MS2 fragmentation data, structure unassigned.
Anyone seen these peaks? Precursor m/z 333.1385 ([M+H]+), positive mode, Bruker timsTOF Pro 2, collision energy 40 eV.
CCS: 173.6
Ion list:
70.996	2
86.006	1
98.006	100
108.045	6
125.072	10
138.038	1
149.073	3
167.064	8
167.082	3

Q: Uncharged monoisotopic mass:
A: 332.1307
Q: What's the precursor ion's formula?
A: C16H21N4O2S+
Q: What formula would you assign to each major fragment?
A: 167.082 C8H11N2O2+, 167.064 C8H11N2S+, 125.072 C6H9N2O+, 108.045 C6H6NO+, 98.006 C4H4NS+
Q: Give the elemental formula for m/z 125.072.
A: C6H9N2O+
Q: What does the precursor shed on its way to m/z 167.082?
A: C8H10N2S
Q: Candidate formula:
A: C16H20N4O2S
Q: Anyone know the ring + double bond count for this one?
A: 9
Q: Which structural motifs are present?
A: amide; tertiary amine; pyridine; pyrrolidine; thiazole
Q: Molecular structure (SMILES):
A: CC(=O)NCc1cc(OC2CCN(Cc3cncs3)C2)ccn1
